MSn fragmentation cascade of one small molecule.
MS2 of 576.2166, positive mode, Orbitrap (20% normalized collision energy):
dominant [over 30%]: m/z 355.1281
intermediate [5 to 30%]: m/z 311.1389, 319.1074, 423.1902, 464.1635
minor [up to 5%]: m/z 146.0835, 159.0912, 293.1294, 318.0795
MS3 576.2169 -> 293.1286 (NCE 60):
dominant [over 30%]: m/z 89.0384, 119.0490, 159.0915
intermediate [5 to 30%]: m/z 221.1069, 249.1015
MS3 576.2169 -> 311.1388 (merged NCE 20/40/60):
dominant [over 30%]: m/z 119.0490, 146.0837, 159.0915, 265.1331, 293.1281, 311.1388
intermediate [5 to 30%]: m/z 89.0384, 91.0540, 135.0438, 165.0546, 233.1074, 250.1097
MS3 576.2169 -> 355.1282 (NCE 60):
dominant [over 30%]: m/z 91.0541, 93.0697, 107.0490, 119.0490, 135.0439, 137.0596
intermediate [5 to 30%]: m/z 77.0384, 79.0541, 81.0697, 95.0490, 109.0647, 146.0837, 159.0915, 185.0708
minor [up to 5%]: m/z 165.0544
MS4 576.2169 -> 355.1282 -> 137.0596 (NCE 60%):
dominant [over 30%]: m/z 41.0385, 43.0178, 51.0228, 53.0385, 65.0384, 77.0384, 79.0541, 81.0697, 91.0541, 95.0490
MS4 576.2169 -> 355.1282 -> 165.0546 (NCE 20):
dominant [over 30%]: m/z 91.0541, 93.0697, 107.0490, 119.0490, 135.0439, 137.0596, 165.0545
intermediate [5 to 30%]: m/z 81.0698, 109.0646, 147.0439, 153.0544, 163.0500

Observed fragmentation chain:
C31H34N3O6S+ -(C13H17NO4S)-> C18H17N2O2+
C31H34N3O6S+ -(C13H15NO3S)-> C18H19N2O3+
{"adduct": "[M+H]+", "formula": "C31H33N3O6S", "class": "Benzenesulfonamides", "smiles": "c1(C(=O)NS(=O)(=O)c2ccccc2C)ccc(Cc2cn(C)c3ccc(NC(=O)OC4CCCC4)cc23)c(OC)c1", "name": "zafirlukast"}
